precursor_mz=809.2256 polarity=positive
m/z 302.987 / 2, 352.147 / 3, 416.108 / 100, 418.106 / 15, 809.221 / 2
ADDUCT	[2M+Na]+
FORMULA	C18H23N3O3S2
NAME	N-(2-methylcyclohexyl)-2-[(5-phenyl-1,3,4-thiadiazol-2-yl)methanesulfonyl]acetamide
SMILES	CC1CCCCC1NC(=O)CS(=O)(=O)Cc1nnc(-c2ccccc2)s1
INSTRUMENT	Bruker timsTOF Pro 2
COLLISION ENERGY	stepped 20/40/60 eV
CCS	277.8
